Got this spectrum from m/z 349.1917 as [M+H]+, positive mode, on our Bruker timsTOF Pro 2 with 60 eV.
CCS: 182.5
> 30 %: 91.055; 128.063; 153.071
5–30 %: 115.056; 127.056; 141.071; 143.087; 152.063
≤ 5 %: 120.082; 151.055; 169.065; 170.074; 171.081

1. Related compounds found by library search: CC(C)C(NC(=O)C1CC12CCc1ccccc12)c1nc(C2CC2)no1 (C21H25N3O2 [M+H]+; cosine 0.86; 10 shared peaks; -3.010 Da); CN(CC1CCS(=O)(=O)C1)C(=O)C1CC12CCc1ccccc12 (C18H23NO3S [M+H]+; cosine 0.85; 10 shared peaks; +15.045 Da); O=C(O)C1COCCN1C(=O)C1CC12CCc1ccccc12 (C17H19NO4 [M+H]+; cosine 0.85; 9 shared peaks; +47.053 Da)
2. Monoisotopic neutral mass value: 348.1838
3. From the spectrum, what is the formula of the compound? C22H24N2O2
4. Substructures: amide; benzene ring
5. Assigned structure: NC(=O)CCN(Cc1ccccc1)C(=O)C1CC12CCc1ccccc12
